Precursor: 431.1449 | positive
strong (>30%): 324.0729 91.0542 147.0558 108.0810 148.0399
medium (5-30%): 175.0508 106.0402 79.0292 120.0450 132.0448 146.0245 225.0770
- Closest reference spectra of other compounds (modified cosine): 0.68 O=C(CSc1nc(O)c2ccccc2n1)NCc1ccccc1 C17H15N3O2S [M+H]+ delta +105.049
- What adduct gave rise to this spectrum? [M+H]+
- Predicted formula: C22H18N6O4
- Indicative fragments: 91.0542 = benzyl/tropylium
- Determine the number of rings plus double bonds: 17
- Canonical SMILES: C(C(=O)Nc1ccccc1C(=O)NCc1ccccc1)n1c(-c2ncccn2)noc1=O
- Common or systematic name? N-benzyl-2-{2-[5-oxo-3-(pyrimidin-2-yl)-4,5-dihydro-1,2,4-oxadiazol-4-yl]acetamido}benzamide
- Instrument: Bruker timsTOF Pro 2
- Energy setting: stepped 20/40/60 eV
- Collision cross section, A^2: 202.6
